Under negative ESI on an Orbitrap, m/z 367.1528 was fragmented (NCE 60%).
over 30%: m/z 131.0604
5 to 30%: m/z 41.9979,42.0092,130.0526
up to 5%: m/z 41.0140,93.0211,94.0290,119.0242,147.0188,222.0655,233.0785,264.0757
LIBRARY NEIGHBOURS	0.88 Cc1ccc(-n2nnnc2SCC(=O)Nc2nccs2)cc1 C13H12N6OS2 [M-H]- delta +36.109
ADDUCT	[M-H]-
NEUTRAL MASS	368.1597
CANDIDATE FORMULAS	C17H28Cl2F2N2 (+0.9 ppm), C18H20N6O3 (+1.1 ppm), C12H21N10O2P (+3.9 ppm), C16H30FO4PS (+3.9 ppm), C14H28N2O7S (-4.5 ppm); 40 CHNOPSFCl formulas within 5 ppm
FORMULA	C18H20N6O3
FRAGMENTS	41.9979 CNO-
SMILES	c1(OCCOC)cc(C(=O)NCc2nnnn2-c2ccc(C)cc2)ccn1
